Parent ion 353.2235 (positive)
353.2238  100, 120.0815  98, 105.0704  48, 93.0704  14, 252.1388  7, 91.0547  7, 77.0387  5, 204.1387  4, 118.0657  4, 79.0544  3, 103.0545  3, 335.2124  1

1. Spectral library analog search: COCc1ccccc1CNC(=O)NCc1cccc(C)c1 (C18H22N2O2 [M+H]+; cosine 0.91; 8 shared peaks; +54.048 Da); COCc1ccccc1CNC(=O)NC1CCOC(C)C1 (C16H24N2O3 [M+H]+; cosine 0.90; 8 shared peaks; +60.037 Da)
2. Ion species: [M+H]+
3. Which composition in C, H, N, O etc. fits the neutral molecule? C22H28N2O2
4. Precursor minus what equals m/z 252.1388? C5H11NO
5. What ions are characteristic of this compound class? 91.0547 = benzyl/tropylium; 77.0387 = phenyl
6. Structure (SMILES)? Cc1ccccc1CC(=O)NCc1ccccc1CN1CCC(O)CC1
7. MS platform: Bruker timsTOF Pro 2
8. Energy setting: stepped 20/40/60 eV
9. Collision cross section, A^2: 185.8
